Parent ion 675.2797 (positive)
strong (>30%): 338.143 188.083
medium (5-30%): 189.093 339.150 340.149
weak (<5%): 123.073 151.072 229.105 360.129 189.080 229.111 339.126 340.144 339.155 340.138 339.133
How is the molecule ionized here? [2M+H]+
MolecularFormula: C15H17F2N5O2
Which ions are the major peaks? 338.143 C15H18F2N5O2+, 123.073 C4H9F2N2+
Which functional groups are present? amide; tertiary amine; pyridine
What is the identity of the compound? N-(2,2-difluoroethyl)-2-{3-methyl-3-[5-(pyridin-2-yl)-1,3,4-oxadiazol-2-yl]azetidin-1-yl}acetamide
Elucidated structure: CC1(c2nnc(-c3ccccn3)o2)CN(CC(=O)NCC(F)F)C1
Which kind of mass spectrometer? Bruker timsTOF Pro 2
Collision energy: 40 eV
Collision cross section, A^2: 250.6
